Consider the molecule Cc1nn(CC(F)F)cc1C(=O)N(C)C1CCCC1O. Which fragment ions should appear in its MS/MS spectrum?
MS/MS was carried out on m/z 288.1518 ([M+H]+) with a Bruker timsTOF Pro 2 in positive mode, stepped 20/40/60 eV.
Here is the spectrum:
109.040(4) "C5H5N2O+"|153.047(7)|173.053(100) "C7H7F2N2O+"|270.142(9) "C13H18F2N3O+"|288.152(18) "C13H20F2N3O2+".
Ion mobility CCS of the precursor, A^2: 165.0
